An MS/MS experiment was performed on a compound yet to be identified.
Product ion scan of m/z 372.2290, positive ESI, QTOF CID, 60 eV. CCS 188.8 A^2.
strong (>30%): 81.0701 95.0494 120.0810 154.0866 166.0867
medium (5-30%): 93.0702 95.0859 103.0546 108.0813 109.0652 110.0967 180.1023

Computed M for [M+H]+: 372.2290 - 1.0073 = 371.2217
Formula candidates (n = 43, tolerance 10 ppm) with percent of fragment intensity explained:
C18H30FN3O4 -0.8 ppm, 100%
C19H34NO4P -2.2 ppm, 100%
C21H29N3O3 +2.2 ppm, 100%
C15H30N7O2P +5.0 ppm, 100%
Equal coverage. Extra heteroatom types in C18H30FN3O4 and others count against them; C21H29N3O3 stands (+2.2 ppm, RDBE 9).
Fragment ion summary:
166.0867 C9H12NO2+, loss of C12H18N2O
154.0866 C8H12NO2+, loss of C13H18N2O
120.0810 C8H10N+, loss of C13H20N2O3
110.0967 C7H12N+, loss of C14H18N2O3
108.0813 C7H10N+, loss of C14H20N2O3
103.0546 C8H7+, loss of C13H23N3O3
95.0859 C7H11+, loss of C14H19N3O3
95.0494 C6H7O+, loss of C15H23N3O2
81.0701 C6H9+, loss of C15H21N3O3
Cleavage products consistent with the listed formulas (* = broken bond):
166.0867 *CN1C(=O)C2CCCCC2C1=O
154.0866 *N1C(=O)C2CCCCC2C1=O
103.0546 *CC(*)c1ccccc1
81.0701 *C1CCCCC1*
Identified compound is N-[2-(dimethylamino)-2-phenylethyl]-3-(1,3-dioxo-octahydro-1H-isoindol-2-yl)propanamide; C21H29N3O3; CN(C)C(CNC(=O)CCN1C(=O)C2CCCCC2C1=O)c1ccccc1
